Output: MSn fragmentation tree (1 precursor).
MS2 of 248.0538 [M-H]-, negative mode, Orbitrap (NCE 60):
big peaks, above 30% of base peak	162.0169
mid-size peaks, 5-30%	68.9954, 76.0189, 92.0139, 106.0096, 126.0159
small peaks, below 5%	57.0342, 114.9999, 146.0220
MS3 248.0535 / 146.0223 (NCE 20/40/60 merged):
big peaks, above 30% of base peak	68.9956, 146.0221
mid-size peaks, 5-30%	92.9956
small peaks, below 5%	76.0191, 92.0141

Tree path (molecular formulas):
C10H9F3NO3-, minus C4H6O3 gives C6H3F3N-
1. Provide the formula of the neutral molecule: C10H10F3NO3
2. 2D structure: C(F)(F)(F)c1ccc(C(=O)O)c(OC(C)C)n1
3. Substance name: 2-(propan-2-yloxy)-6-(trifluoromethyl)pyridine-3-carboxylic acid
